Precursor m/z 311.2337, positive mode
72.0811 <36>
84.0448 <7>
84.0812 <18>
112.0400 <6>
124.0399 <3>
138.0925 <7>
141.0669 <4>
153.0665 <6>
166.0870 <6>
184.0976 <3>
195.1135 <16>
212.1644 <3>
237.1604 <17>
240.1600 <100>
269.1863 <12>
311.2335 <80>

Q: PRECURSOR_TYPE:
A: [M+H]+
Q: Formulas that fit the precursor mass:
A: C17H30N2O3 (+2.5 ppm), C11H31N6O2P (+5.8 ppm), C17H30F4 (-6.3 ppm), C17H33ClF2 (+8.2 ppm); 11 CHNOPSFCl formulas within 10 ppm
Q: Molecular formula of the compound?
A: C17H30N2O3
Q: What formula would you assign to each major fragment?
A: 240.1600 C13H22NO3+, 237.1604 C13H21N2O2+, 195.1135 C10H15N2O2+, 84.0812 C5H10N+, 72.0811 C4H10N+
Q: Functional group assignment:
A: amide, lactam, piperidine
Q: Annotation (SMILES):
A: C1(OCC(C)C)CCN(C(=O)C2CC(=O)N(C(C)C)C2)CC1
Q: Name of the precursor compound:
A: 4-[4-(2-methylpropoxy)piperidine-1-carbonyl]-1-(propan-2-yl)pyrrolidin-2-one
Q: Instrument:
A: Bruker timsTOF Pro 2
Q: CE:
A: stepped 20/40/60 eV
Q: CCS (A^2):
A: 184.4
